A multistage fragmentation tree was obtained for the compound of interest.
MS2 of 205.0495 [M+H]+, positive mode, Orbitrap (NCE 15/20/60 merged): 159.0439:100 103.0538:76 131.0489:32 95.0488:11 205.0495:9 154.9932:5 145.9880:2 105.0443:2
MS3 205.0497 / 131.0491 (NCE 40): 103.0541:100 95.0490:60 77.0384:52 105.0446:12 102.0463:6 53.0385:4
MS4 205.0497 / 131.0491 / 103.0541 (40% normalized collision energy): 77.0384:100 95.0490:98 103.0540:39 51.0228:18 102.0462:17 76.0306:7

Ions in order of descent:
C11H9O4+, minus C2H2O3 gives C9H7O+, minus CO gives C8H7+
FORMULA: C11H8O4
SMILES: OC(=O)Cc1cc2ccccc2c(=O)o1
